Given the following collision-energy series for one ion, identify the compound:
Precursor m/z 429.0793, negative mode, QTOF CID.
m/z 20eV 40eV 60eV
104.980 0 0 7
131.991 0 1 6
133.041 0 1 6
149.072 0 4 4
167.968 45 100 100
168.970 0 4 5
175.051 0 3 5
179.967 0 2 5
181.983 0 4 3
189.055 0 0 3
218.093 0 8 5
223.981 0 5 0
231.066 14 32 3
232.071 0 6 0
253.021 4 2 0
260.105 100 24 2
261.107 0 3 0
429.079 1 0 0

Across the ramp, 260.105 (C13H14N3O3-) is the base peak at the low end and 167.968 (C7H3ClNS-) at the high end.
Question: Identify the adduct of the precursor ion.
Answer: [M-H]-
Question: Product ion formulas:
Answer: 260.105 C13H14N3O3-; 167.968 C7H3ClNS-
Question: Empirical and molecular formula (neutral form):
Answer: C20H19ClN4O3S
Question: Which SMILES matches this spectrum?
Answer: CCN(CC(=O)Nc1ccc(NC(C)=O)cc1)C(=O)c1cc2c(Cl)cncc2s1
